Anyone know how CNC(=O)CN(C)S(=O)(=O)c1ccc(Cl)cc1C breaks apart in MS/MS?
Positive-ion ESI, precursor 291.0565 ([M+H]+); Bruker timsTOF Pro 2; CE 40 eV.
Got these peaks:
- Major (>30%): 125.016
- Moderate (5-30%): 188.977; 89.039
- Minor (<5%): 153.021; 99.000
Collision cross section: 161.2
